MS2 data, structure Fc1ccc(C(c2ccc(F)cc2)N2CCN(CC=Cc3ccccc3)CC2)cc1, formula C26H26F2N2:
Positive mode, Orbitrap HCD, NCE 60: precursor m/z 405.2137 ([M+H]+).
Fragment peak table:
117.070 : 3 / 183.061 : 100 /
201.051 : 21 / 202.059 : 4 /
203.067 : 81
